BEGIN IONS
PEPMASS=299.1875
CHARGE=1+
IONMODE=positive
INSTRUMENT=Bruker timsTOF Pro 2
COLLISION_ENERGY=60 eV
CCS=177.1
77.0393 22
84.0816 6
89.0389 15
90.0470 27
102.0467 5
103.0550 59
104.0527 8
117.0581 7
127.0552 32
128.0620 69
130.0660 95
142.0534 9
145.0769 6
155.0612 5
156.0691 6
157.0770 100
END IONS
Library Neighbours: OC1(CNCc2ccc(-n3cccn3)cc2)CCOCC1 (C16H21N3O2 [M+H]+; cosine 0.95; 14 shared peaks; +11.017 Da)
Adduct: [M+H]+
Candidate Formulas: C14H23FN4O2 (-0.9 ppm), C17H22N4O (+2.9 ppm), C11H24F2N4O3 (-4.8 ppm), C14H28F2O2S (+8.1 ppm); 16 CHNOPSFCl formulas within 10 ppm
Formula: C17H22N4O
Groups: urea; benzene ring; pyrrolidine; pyrazole
Name: 2,2-dimethyl-N-{[4-(1H-pyrazol-1-yl)phenyl]methyl}pyrrolidine-1-carboxamide
Smiles: C1(C)(C)CCCN1C(=O)NCc1ccc(-n2cccn2)cc1
